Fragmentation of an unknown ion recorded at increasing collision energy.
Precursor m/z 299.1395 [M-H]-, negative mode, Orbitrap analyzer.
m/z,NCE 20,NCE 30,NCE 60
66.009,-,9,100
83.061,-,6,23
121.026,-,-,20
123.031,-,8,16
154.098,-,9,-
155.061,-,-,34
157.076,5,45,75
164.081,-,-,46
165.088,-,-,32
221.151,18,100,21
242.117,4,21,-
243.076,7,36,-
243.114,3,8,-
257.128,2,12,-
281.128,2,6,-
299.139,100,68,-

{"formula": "C12H21ClN6O", "smiles": "CCCCN(NC(C)=O)c1nc(Cl)nc(NC(C)C)n1"}
